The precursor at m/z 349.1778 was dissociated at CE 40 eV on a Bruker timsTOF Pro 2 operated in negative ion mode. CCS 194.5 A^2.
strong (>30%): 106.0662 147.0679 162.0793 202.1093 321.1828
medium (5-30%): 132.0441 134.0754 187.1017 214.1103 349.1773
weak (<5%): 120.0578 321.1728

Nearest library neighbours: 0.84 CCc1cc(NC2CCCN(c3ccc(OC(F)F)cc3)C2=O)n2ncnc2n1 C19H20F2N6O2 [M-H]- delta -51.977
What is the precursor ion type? [M-H]-
Candidate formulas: C19H22N6O (-1.2 ppm), C16H28F2N2O2S (+3.2 ppm), C21H28F2S (-8.3 ppm); 42 CHNOPSFCl formulas within 10 ppm
Provide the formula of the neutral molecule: C19H22N6O
Molecular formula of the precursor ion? C19H21N6O-
Write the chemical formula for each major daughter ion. 321.1828 C18H21N6-, 214.1103 C11H12N5-, 202.1093 C10H12N5-, 162.0793 C7H8N5-, 147.0679 C7H7N4-, 132.0441 C8H6NO-, 106.0662 C7H8N-
Losses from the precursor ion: CO (carbon monoxide) to 321.1828
Structure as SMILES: CCc1cc(NC2CCCN(c3ccc(C)cc3)C2=O)n2ncnc2n1
